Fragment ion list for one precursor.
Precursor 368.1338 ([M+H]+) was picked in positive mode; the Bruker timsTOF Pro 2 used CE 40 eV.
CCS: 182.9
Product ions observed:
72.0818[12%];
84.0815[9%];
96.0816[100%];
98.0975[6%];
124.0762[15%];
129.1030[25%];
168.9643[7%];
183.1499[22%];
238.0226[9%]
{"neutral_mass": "367.1259", "precursor_ion": "C17H27BrN3O+", "fragments": "238.0226 C11H13BrN+, 183.1499 C10H19N2O+, 168.9643 C7H6Br+, 129.1030 C6H13N2O+, 124.0762 C7H10NO+, 96.0816 C6H10N+, 84.0815 C5H10N+, 72.0818 C4H10N+", "formula": "C17H26BrN3O", "groups": "amide, secondary amine, tertiary amine, benzene ring, piperidine, aryl bromide", "name": "2-(4-{[(3-bromophenyl)methyl]amino}piperidin-1-yl)-N-propylacetamide", "smiles": "CCCNC(=O)CN1CCC(NCc2cccc(Br)c2)CC1"}
